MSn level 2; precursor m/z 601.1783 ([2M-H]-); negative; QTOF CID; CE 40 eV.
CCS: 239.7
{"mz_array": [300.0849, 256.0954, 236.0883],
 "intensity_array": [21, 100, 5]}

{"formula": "C14H14F3NO3", "precursor_ion": "C28H27F6N2O6-", "name": "5-(4,4-difluorocyclohexaneamido)-2-fluorobenzoic acid", "smiles": "O=C(O)c1cc(NC(=O)C2CCC(F)(F)CC2)ccc1F"}
